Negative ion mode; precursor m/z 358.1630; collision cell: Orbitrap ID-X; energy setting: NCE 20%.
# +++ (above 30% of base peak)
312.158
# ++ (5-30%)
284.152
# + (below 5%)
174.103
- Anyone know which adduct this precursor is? [M+HCOO]-
- State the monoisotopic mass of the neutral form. 313.1651
- Which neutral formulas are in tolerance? C15H19N7O (-1.0 ppm), C14H29ClFNOS (+1.8 ppm), C20H21F2N (+1.9 ppm), C12H28NO6P (-2.0 ppm), C12H25F2N3O2S (+4.0 ppm); 14 CHNOPSFCl formulas within 5 ppm
- Elemental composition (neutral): C15H19N7O
- Formula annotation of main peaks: 312.158 C15H18N7O-, 174.103 C10H12N3-
- Write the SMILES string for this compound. CC(C)c1nc2ccc(NC(=O)CCCn3cnnn3)cc2[nH]1
